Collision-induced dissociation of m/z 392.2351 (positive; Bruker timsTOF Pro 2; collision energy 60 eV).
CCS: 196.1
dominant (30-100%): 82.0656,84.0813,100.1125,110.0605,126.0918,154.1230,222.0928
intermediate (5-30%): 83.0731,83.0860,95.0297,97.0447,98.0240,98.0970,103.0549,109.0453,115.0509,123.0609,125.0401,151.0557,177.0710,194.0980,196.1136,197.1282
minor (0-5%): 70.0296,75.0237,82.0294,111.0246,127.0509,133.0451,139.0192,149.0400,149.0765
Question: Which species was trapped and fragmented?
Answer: [M+H]+
Question: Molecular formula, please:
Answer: C21H30FN3O3
Question: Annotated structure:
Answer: CC1CCCCN1C(=O)CCNC(=O)N1CCCC1COc1ccc(F)cc1
